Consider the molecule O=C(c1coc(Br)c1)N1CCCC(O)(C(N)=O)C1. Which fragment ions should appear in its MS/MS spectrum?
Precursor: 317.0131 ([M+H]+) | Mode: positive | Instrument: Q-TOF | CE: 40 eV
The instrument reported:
• 84.082;3
• 110.061;2
• 116.934;6
• 144.929;7
• 172.924;100
• 271.993;5
